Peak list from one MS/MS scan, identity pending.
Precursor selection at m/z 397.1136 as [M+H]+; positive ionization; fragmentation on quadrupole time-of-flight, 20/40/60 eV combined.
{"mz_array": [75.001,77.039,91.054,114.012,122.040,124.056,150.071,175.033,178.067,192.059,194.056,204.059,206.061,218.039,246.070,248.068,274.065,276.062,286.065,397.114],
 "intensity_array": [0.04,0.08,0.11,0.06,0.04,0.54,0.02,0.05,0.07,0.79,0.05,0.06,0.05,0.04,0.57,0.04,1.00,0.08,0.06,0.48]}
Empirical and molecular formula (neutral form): C20H17FN4O2S
Structural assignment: O=C(Nc1nnc(Cc2ccccc2)s1)C1CC(=O)N(c2ccccc2F)C1
